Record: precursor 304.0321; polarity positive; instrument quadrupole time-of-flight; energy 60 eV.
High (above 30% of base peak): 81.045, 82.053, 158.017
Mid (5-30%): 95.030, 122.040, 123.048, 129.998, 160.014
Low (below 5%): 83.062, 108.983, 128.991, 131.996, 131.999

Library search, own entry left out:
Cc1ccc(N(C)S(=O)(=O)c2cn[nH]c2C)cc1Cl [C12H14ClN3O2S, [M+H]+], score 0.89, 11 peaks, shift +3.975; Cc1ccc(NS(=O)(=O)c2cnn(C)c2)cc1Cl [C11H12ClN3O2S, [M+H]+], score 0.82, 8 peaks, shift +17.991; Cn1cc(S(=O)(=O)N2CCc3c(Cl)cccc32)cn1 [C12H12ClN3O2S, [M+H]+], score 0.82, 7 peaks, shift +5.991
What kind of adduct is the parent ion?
[M+H]+
How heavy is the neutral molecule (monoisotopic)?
303.0245
Candidate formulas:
C9H5ClF3N7 (+0.4 ppm), C13H15Cl2NOS (-1.0 ppm), C11H11ClFN3O2S (+1.2 ppm), C7H11ClFN3O7 (-7.0 ppm); 60 CHNOPSFCl formulas within 10 ppm
Formula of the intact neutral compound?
C11H11ClFN3O2S
Major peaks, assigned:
158.017 C7H6ClFN+, 129.998 C6H4ClF+, 122.040 C7H5FN+, 95.030 C6H4F+, 82.053 C4H6N2+, 81.045 C4H5N2+
Structure, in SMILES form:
CN(c1ccc(F)c(Cl)c1)S(=O)(=O)c1cnn(C)c1
